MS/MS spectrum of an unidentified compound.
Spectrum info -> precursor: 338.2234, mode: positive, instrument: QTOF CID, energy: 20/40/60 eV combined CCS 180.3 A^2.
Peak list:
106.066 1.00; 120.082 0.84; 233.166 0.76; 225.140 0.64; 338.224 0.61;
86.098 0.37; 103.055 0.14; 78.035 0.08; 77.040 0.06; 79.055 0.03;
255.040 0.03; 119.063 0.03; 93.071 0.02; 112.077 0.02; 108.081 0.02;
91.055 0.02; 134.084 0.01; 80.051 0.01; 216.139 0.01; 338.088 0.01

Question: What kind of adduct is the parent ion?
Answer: [M+H]+
Question: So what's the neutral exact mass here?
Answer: 337.2154
Question: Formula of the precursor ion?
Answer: C21H28N3O+
Question: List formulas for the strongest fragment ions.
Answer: 233.166 C14H21N2O+, 225.140 C15H17N2+, 120.082 C8H10N+, 106.066 C7H8N+, 86.098 C5H12N+
Question: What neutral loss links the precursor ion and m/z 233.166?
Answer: C7H7N
Question: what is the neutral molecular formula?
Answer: C21H27N3O
Question: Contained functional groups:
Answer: amide, secondary amine, benzene ring, pyridine, piperidine
Question: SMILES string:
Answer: CC(NC(Cc1ccccc1)C(=O)N1CCCCC1)c1cccnc1
